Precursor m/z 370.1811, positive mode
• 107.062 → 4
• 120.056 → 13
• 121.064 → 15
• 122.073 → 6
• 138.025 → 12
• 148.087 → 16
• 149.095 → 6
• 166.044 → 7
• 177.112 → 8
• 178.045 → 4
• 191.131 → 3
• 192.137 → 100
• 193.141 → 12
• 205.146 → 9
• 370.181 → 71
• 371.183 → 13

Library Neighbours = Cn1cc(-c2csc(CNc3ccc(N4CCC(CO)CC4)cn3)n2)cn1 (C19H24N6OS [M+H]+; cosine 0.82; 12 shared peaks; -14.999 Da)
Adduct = [M+H]+
Formula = C18H23N7S
Precursor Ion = C18H24N7S+
Smiles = Cn1cc(-c2csc(CNc3ccc(N4CCN(C)CC4)cn3)n2)cn1
Instrument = Bruker timsTOF Pro 2
Collision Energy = stepped 20/40/60 eV
Ccs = 193.0
